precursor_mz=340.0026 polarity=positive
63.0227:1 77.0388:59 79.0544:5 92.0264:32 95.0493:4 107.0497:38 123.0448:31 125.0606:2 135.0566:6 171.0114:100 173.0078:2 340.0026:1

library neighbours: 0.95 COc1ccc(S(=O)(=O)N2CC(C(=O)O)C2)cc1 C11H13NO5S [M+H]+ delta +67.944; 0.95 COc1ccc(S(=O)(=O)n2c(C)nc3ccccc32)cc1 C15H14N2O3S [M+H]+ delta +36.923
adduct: [M+H]+
neutral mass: 338.9959
formula: C10H8F3N3O3S2
precursor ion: C10H9F3N3O3S2+
smiles: COc1ccc(S(=O)(=O)Nc2nnc(C(F)(F)F)s2)cc1
name: 4-methoxy-N-[5-(trifluoromethyl)-1,3,4-thiadiazol-2-yl]benzene-1-sulfonamide
instrument: Bruker timsTOF Pro 2
collision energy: stepped 20/40/60 eV
ccs: 166.7
